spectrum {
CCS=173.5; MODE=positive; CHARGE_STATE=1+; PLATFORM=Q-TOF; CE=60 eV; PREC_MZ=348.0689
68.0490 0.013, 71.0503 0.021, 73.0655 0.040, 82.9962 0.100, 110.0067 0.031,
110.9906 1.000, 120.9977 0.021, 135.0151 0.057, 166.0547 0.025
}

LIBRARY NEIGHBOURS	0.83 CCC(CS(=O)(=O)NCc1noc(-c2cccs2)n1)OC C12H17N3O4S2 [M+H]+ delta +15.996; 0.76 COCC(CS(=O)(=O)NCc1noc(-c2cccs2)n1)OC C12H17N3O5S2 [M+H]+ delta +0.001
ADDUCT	[M+H]+
FORMULA	C12H17N3O5S2
SMILES	COCC(COC)S(=O)(=O)NCc1noc(-c2cccs2)n1
